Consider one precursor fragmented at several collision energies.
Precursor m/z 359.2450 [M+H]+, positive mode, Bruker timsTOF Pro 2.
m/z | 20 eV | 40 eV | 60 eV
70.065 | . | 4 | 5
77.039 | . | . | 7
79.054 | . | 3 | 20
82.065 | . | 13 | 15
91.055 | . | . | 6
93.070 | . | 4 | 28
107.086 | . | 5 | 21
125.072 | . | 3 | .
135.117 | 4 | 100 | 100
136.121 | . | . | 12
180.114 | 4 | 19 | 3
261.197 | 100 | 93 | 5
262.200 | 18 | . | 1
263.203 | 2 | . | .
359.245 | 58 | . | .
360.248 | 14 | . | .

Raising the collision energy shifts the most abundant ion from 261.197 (C16H25N2O+) to 135.117 (C10H15+).
fragments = 261.197 C16H25N2O+, 180.114 C9H14N3O+, 135.117 C10H15+, 107.086 C8H11+, 93.070 C7H9+, 82.065 C5H8N+, 79.054 C6H7+
formula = C20H30N4O2
smiles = CCc1nc(C2CCCN2CC(=O)NC2C3CC4CC(C3)CC2C4)no1
